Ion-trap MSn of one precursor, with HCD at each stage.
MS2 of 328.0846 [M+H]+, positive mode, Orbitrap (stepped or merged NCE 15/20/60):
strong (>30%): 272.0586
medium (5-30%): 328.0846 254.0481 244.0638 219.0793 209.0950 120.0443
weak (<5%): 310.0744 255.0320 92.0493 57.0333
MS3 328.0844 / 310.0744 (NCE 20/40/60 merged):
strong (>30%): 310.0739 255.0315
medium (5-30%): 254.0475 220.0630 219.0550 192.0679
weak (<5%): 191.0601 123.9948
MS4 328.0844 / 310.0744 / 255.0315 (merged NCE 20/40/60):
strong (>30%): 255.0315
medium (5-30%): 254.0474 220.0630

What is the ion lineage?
C17H15ClN3O2+, minus H2O gives C17H13ClN3O+, minus C3H5N gives C14H8ClN2O+
{"formula": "C17H14ClN3O2", "smiles": "CCC(=O)Nc1ccccc1-c1nc2cc(Cl)ccc2[nH]c1=O"}
